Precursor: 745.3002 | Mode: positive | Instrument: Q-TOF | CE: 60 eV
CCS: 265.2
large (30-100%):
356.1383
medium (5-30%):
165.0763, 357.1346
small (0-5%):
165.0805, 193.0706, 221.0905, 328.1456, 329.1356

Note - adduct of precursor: [2M+Na]+
Which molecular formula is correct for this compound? C17H20FN5O3
Precursor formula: C34H40F2N10NaO6+
Detected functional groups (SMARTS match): ester, amide, methoxy, benzene ring, piperidine, aryl fluoride
Give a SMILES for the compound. COC(=O)C1CCN(C(=O)Cn2nnc(-c3ccc(F)c(C)c3)n2)CC1
